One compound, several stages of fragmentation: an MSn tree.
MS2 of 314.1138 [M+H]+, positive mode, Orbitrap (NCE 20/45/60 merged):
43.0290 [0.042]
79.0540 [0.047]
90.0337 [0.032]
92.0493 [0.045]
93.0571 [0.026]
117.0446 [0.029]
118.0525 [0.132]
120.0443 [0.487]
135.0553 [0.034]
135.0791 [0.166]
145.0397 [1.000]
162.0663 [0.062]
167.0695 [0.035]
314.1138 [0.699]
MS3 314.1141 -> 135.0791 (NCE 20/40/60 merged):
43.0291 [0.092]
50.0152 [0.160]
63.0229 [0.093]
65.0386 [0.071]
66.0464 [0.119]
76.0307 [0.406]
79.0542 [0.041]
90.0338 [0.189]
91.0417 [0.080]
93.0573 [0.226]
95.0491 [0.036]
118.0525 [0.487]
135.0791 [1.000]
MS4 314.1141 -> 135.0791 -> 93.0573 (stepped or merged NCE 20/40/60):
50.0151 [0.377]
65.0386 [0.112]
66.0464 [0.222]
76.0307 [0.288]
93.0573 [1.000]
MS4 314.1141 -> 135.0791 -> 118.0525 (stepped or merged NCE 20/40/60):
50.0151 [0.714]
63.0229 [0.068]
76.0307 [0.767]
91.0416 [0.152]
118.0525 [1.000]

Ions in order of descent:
C16H16N3O4+ -(C9H7O4)-> C7H9N3+ -(CH2N2)-> C6H7N+
C16H16N3O4+ -(C9H7O4)-> C7H9N3+ -(H3N)-> C7H6N2+
{"formula": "C16H15N3O4", "smiles": "NC(N)=Nc1ccc(C(=O)Oc2ccc(CC(=O)O)cc2)cc1"}
